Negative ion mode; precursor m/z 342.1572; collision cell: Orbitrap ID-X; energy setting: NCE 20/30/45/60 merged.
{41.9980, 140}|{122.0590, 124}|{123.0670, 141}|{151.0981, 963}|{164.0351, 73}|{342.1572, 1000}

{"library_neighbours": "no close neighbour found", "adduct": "[M-H]-", "formula": "C17H21N5O3", "smiles": "CCNc1cc(NCCNC(=O)c2ccc3c(c2)OCO3)nc(C)n1"}
